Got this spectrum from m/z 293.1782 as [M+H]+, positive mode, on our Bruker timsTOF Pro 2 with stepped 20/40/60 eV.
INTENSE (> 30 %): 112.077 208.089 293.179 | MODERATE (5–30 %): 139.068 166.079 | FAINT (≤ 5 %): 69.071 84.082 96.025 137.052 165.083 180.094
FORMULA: C15H21FN4O
SMILES: O=C(N1CCCCC1)N1CCN(c2ncccc2F)CC1
